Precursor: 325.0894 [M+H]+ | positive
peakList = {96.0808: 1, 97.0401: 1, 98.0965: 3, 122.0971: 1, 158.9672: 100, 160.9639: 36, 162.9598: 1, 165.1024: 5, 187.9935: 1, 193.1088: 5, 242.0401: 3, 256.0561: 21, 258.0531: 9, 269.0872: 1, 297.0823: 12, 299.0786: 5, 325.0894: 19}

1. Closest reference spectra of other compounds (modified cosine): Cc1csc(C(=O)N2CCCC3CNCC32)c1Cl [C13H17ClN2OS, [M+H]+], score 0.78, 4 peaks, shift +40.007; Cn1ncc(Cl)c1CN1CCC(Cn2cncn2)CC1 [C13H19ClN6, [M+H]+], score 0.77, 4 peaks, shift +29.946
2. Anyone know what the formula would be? C14H17ClN4OS
3. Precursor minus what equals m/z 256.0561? C2H3N3
4. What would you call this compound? 1-(3-chloro-4-methylthiophene-2-carbonyl)-4-[(1H-1,2,3-triazol-1-yl)methyl]piperidine
5. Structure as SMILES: Cc1csc(C(=O)N2CCC(Cn3ccnn3)CC2)c1Cl
6. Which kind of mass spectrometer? Bruker timsTOF Pro 2
7. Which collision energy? 20 eV
8. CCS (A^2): 171.6
